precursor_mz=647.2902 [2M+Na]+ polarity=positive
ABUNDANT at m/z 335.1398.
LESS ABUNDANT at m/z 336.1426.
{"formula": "C16H17FN6", "instrument": "Bruker timsTOF Pro 2", "collision_energy": "20 eV", "ccs": "250.0"}
